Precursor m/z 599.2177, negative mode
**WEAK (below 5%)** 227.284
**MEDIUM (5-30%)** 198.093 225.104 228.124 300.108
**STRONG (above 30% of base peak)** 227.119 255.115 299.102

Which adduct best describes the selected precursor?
[2M-H]-
Molecular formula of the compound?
C16H16N2O4
Give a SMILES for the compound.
Cc1cnc(C(=O)N2CCc3occc3C2C(=O)O)cc1C
Instrument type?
Bruker timsTOF Pro 2
Which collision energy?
40 eV
CCS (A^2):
226.4
